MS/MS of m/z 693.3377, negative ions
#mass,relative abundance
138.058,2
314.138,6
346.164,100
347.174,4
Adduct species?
[2M-H]-
Enter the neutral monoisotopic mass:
347.1733
Formula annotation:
C19H25NO5
Which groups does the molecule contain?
carboxylic acid; amide; methoxy; benzene ring; pyrrolidine
Structural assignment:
c1(C2CCCN2C(=O)C2CCC(C(=O)O)C2)ccc(OC)cc1OC
Instrument:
Bruker timsTOF Pro 2
Collision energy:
40 eV
CCS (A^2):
271.2
